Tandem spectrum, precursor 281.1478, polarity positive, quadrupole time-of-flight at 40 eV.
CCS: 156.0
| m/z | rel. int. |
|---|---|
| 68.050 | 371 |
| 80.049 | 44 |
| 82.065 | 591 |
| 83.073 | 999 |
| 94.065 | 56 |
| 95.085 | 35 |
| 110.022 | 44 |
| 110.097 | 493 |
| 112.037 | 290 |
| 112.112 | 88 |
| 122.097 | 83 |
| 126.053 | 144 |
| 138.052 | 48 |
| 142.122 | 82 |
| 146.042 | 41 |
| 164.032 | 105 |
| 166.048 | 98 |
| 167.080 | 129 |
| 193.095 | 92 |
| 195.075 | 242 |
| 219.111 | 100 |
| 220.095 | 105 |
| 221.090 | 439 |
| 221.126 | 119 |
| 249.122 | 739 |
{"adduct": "[M+H]+", "neutral_mass": "280.1399", "formula": "C12H19F3N2O2", "neutral_losses": "CH4O (methanol) to 249.122", "smiles": "COC1CCCN(C2CCN(CC(F)(F)F)C2=O)C1", "name": "3-(3-methoxypiperidin-1-yl)-1-(2,2,2-trifluoroethyl)pyrrolidin-2-one"}
